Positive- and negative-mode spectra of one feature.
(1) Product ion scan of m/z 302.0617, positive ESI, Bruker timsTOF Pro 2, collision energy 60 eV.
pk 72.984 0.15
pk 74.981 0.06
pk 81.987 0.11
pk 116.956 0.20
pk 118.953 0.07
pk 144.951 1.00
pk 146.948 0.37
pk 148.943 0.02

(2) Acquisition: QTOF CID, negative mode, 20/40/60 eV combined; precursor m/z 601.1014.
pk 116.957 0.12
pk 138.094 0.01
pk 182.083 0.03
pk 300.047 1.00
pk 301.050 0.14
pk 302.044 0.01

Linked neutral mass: 301.0544 from 302.0617 as [M+H]+; 301.0543 from 601.1014 as [2M-H]-
1. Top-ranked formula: C13H16ClNO3S
2. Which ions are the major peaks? from the [M+H]+ precursor, 144.951 C5H2ClOS+; 116.956 C4H2ClS+; 81.987 C4H2S+
3. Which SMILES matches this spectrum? c1(Cl)ccsc1C(=O)N1CCCC(CCC(=O)O)C1
